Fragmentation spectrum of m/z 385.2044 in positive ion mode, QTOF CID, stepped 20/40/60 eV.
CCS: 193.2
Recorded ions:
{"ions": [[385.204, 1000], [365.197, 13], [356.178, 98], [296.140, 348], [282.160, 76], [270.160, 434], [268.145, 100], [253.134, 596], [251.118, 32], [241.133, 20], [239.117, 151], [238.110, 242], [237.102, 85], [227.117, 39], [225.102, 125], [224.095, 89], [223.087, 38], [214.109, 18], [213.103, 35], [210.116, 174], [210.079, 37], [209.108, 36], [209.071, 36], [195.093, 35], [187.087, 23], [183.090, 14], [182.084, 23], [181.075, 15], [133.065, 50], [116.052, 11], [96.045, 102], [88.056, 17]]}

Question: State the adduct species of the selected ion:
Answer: [M+H]+
Question: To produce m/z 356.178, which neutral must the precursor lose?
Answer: CH3N
Question: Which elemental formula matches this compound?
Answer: C21H25FN4O2
Question: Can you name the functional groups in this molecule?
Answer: amide, methoxy, secondary amine, benzene ring, piperidine, pyrrolidine, pyrimidine
Question: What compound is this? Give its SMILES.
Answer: COc1ccc(-c2ccnc(C3CCN(C(=O)C4(F)CCNC4)CC3)n2)cc1
